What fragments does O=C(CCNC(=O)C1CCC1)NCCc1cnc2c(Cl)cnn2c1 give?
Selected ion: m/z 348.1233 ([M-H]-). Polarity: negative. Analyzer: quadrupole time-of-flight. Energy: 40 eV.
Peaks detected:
s (>30%) at m/z 98.0611 / 166.0177.
m (5-30%) at m/z 130.0404 / 139.0061 / 151.0881 / 169.0981.
w (<5%) at m/z 70.0299 / 80.0508 / 103.0303 / 178.0177 / 195.0454.
